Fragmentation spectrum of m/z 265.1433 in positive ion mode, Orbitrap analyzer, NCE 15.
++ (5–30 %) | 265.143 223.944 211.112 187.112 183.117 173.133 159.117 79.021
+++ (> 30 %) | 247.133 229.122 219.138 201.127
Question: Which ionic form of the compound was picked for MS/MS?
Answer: [M+H-H2O]+
Question: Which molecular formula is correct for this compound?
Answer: C15H22O5
Question: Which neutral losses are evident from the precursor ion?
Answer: H2O (water) to 247.133, H4O2 (two waters) to 229.122, CH2O2 (formic acid (or H2O + CO)) to 219.138
Question: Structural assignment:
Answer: C=C1C(=O)OC2C1CCC(C)C(CCC(=O)O)C2(C)O
